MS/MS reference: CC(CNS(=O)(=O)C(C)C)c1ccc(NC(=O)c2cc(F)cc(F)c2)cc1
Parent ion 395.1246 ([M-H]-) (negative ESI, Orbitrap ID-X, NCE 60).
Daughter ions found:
79.9808 / 999 <H2NO2S-> | 122.0277 / 720 <C3H8NO2S-> | 113.0204 / 227 <C6H3F2-> | 258.0726 / 197 | 78.9729 / 166 <HNO2S-> | 93.0142 / 124 <C6H2F-> | 61.9701 / 118 <NOS->
